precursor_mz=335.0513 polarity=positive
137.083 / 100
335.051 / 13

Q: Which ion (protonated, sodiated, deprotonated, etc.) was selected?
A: [M+H]+
Q: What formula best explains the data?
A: C15H14N2O3S2
Q: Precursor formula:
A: C15H15N2O3S2+
Q: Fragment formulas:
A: 137.083 C8H11NO+
Q: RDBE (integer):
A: 10
Q: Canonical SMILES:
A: S(=O)(=O)(Nc1ccc(OCC)cc1)c1ccc2ncsc2c1
Q: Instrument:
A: Orbitrap ID-X
Q: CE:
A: NCE 15
